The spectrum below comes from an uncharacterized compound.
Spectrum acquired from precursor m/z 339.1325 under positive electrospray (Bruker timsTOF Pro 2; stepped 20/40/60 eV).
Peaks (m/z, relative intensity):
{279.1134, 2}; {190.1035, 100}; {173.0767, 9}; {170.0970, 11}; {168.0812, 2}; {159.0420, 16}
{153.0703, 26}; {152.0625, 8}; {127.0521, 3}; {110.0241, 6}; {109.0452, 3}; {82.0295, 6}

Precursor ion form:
[M+H]+
Empirical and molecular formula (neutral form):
C17H17F3N2O2
Key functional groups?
amide; benzene ring; trifluoromethyl
Assigned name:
3-methyl-N-{2-[2-(trifluoromethyl)phenyl]cyclopentyl}-1,2-oxazole-5-carboxamide
Candidate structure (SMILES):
Cc1cc(C(=O)NC2CCCC2c2ccccc2C(F)(F)F)on1
